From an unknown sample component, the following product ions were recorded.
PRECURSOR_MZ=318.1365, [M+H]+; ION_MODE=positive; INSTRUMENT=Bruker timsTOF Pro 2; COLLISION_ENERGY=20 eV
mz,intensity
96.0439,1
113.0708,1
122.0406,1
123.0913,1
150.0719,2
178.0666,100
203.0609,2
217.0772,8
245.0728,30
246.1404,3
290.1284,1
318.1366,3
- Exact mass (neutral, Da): 317.1288
- The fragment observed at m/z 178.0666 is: C10H9FNO+
- Formula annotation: C15H16FN5O2
- Name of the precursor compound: 1-[1-(2-fluorophenyl)-2-oxopyrrolidin-3-yl]-N,N-dimethyl-1H-1,2,3-triazole-4-carboxamide
- Candidate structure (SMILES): CN(C)C(=O)c1cn(C2CCN(c3ccccc3F)C2=O)nn1
